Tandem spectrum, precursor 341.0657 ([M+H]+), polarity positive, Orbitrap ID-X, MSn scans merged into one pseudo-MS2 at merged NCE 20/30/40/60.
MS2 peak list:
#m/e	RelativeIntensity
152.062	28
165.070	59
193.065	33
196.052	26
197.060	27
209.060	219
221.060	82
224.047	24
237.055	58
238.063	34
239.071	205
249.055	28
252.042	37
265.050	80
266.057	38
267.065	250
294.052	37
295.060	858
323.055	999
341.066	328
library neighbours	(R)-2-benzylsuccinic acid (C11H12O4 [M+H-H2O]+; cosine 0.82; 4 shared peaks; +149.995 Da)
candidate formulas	C18H12O7 (+0.4 ppm), C19H16O2S2 (-2.2 ppm), C9H18ClFO10 (+3.4 ppm); 57 CHNOPSFCl formulas within 5 ppm
formula	C18H12O7
neutral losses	H2O (water) to 323.055
class	Benzopyrans / 1-benzopyrans
smiles	COc1c2c(cc3oc4cccc(O)c4c(=O)c13)OC1OC=CC21O
name	Austocystin I
